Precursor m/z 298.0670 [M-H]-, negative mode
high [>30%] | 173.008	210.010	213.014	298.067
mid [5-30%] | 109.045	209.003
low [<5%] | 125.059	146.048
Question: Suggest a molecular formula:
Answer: C12H14FN3O3S
Question: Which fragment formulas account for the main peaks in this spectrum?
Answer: 173.008 C7H6FO2S-; 109.045 C7H6F-
Question: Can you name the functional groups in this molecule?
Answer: sulfonamide; benzene ring; aryl fluoride
Question: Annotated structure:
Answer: Cc1cccc(F)c1S(=O)(=O)Nc1nnc(C(C)C)o1
Question: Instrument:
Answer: Bruker timsTOF Pro 2
Question: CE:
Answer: 20 eV
Question: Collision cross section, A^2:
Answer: 167.1
